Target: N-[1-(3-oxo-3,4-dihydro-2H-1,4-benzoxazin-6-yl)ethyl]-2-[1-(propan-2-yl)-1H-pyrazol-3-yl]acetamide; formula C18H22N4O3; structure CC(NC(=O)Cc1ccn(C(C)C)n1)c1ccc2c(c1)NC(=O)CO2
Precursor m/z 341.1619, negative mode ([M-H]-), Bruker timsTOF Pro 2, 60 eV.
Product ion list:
116.051 2 C8H6N-
118.067 2 C8H8N-
119.051 28 C8H7O-
144.046 74 C9H6NO-
146.061 100 C9H8NO-
174.056 15 C10H8NO2-
Collision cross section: 179.7
